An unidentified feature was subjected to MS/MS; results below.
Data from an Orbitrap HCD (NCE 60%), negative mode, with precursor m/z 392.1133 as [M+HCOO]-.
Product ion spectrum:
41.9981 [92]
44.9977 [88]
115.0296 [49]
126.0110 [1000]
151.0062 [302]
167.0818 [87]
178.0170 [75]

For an [M+HCOO]- ion, the uncharged species has mass 392.1133 - 44.9982 = 347.1151 Da.
My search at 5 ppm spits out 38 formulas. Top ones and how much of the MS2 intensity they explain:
C16H18ClN5O2 +0.6 ppm, 100%
C11H15F2N7O4 -0.8 ppm, 100%
C15H18N5O3P +1.1 ppm, 100%
C14H14FN7O3 +2.5 ppm, 100%
Peak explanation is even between C16H18ClN5O2 and C11H15F2N7O4. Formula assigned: C16H18ClN5O2 (+0.6 ppm, RDBE 10).
Which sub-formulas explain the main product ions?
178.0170 C8H5ClN3-, loss of C9H14N2O4
167.0818 C8H11N2O2-, loss of C9H8ClN3O2
41.9981 CNO-, loss of C16H19ClN4O3; cyanate
Structural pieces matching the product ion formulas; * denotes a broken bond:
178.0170 *c1cnn(-c2ccc(Cl)cc2)n1
167.0818 *C(=O)NC1(C(N)=O)CCCCC1
It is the C16H18ClN5O2 compound drawn as NC(=O)C1(NC(=O)c2cnn(-c3ccc(Cl)cc3)n2)CCCCC1.
